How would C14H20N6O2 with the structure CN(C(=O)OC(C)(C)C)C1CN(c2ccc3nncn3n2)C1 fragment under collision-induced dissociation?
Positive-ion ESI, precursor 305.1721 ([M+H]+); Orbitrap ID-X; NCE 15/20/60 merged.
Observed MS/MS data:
{305.172: 12 C14H21N6O2+; 249.109: 100 C10H13N6O2+; 205.120: 2 C9H13N6+; 162.077: 5 C7H8N5+; 162.041: 2; 149.069: 2 C6H7N5+; 148.061: 28 C6H6N5+; 136.061: 3 C5H6N5+; 121.051: 19 C5H5N4+; 70.065: 4 C4H8N+}
